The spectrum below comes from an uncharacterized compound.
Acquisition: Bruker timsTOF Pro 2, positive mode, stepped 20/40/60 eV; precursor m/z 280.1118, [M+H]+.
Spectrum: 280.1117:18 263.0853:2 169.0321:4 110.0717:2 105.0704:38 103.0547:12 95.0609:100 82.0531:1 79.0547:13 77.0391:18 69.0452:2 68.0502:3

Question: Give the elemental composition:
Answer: C13H17N3O2S
Question: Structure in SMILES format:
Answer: CCc1ccccc1S(=O)(=O)NCCc1cn[nH]c1
